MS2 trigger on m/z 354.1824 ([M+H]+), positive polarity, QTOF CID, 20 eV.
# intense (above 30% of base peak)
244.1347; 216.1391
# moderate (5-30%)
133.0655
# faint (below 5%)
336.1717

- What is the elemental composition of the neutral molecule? C20H23N3O3
- Which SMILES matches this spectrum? Cc1cc(C)cc(C(=O)N2CCCCC2C(=O)Nc2ncccc2O)c1
